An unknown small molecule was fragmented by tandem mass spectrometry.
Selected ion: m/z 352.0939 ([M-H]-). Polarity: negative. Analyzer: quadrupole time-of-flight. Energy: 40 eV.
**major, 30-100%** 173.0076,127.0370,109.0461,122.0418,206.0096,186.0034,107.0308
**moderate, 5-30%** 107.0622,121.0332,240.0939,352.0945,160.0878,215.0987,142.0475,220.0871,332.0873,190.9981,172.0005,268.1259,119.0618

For [M-H]- the neutral molecule weighs 352.0939 + 1.0073 = 353.1012.
Formula: C16H17F2N3O2S, +0.6 ppm, RDBE 9 (one of 95 candidates at 10 ppm).
Which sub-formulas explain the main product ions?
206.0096 C7H6F2NO2S-, loss of C9H10N2
186.0034 C7H5FNO2S-, loss of C9H11FN2
173.0076 C7H6FO2S-, loss of C9H10FN3
127.0370 C7H5F2-, loss of C9H11N3O2S
109.0461 C7H6F-, loss of C9H10FN3O2S
The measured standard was 2,4-difluoro-5-methyl-N-[1-(pyridin-2-yl)pyrrolidin-3-yl]benzene-1-sulfonamide (C16H17F2N3O2S), SMILES Cc1cc(S(=O)(=O)NC2CCN(c3ccccn3)C2)c(F)cc1F.
